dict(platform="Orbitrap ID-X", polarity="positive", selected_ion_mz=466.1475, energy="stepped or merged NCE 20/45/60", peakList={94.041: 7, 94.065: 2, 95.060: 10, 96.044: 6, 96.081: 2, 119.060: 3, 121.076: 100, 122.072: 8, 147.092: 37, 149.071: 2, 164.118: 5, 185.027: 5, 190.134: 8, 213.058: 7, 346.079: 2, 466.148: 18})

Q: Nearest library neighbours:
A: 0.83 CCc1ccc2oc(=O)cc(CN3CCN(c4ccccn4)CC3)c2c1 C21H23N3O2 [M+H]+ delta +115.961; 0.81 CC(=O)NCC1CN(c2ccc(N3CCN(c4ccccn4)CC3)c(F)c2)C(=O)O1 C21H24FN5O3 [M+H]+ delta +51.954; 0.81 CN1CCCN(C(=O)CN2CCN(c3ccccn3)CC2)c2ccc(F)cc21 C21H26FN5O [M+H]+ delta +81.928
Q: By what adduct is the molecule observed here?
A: [M+H]+
Q: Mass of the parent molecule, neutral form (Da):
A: 465.1392
Q: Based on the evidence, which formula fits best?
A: C21H27N3O5S2
Q: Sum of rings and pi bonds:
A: 10
Q: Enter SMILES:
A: C1C(N2CCN(c3ccccn3)CC2)C(S(=O)(=O)c2ccc(OCC)cc2)CS1(=O)=O
